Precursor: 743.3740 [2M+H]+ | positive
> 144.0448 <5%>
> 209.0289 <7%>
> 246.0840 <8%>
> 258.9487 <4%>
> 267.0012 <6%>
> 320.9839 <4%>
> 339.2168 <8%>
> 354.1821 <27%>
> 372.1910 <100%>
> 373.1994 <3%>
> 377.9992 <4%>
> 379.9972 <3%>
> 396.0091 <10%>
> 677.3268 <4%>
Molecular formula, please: C20H25N3O4
How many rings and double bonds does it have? 10
Can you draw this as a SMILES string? CC(C)(C)C(C(=O)O)C(=O)N1CCN(C(=O)c2cc3ccccc3[nH]2)CC1
Which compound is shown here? 2-[4-(1H-indole-2-carbonyl)piperazine-1-carbonyl]-3,3-dimethylbutanoic acid
Instrument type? Bruker timsTOF Pro 2
CE: 20/40/60 eV combined
CCS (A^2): 250.0
